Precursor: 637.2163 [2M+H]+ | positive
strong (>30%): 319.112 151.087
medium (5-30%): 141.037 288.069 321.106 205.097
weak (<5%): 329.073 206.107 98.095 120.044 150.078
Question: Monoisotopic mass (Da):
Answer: 318.1038
Question: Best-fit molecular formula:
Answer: C16H18N2O3S
Question: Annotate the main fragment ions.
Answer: 288.069 C15H14NO3S+, 205.097 C11H13N2O2+, 151.087 C8H11N2O+, 141.037 C7H9OS+
Question: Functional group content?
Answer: amide, thioether, benzene ring, furan
Question: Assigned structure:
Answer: CNC(=O)c1cccc(NC(=O)C(C)Sc2ccoc2C)c1
Question: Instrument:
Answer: Bruker timsTOF Pro 2
Question: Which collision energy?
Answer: 20/40/60 eV combined
Question: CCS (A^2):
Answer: 242.2
